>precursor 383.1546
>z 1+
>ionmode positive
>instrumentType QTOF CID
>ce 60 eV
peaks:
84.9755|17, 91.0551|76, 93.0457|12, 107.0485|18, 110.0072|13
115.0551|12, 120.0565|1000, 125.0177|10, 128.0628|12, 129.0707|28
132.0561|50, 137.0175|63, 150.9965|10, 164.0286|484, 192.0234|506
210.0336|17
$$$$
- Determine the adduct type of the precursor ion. [M+H]+
- Monoisotopic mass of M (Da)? 382.1463
- Calculated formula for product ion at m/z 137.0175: C6H5N2S+
- Identify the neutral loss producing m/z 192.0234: C12H17NO
- So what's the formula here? C20H22N4O2S
- Any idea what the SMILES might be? n1c(C(=O)N2CCCC(CO)(c3ccccc3)C2)csc1-c1cnn(C)c1
